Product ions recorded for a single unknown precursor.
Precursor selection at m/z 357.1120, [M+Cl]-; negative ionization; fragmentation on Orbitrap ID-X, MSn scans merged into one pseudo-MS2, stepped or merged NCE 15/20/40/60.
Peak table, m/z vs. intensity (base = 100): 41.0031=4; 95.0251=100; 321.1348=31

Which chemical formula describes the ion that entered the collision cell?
C18H18ClN4O2-
Can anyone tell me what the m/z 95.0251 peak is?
C4H3N2O-
Write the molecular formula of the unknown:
C18H18N4O2
What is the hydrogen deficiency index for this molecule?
12
Substructures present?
amide; benzene ring; indole; piperidine
Please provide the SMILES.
O=C(c1c[nH]c2ccccc12)N1CCCC(Oc2cccnn2)C1
